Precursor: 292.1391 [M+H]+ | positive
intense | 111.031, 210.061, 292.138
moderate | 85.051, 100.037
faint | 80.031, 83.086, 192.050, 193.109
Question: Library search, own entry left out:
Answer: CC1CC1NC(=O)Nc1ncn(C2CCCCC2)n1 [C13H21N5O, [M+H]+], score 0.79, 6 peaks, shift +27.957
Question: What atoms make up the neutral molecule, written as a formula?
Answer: C11H16F3N5O
Question: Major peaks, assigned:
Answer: 210.061 C5H7F3N5O+, 111.031 C3H3N4O+, 100.037 C2H5F3N+, 85.051 C2H5N4+
Question: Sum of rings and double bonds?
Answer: 5
Question: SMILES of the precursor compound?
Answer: O=C(NCC(F)(F)F)Nc1ncn(C2CCCCC2)n1
Question: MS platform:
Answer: Bruker timsTOF Pro 2
Question: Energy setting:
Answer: stepped 20/40/60 eV
Question: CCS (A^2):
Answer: 168.2
